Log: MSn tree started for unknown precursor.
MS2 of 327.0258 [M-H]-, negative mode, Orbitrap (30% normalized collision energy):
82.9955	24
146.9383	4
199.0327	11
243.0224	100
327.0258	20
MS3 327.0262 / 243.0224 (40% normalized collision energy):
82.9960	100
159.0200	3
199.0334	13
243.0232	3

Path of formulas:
C16H11N2O2S2-, minus C4H4S gives C12H7N2O2S-
{"formula": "C16H12N2O2S2", "smiles": "O=C(Nc1ccccc1NC(=O)c1cccs1)c1cccs1", "name": "N-{2-[(2-thienylcarbonyl)amino]phenyl}-2-thiophenecarboxamide"}
